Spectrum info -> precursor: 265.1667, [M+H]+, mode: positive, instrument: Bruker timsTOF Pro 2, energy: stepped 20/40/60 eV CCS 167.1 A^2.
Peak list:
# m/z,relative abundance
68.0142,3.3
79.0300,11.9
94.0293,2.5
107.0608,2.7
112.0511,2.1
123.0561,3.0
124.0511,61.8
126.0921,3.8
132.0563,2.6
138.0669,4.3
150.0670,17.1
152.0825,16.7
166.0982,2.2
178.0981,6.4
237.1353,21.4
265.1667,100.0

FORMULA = C13H20N4O2
SMILES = CCOc1cc(N2CC(NC3CCOC3)C2)ncn1
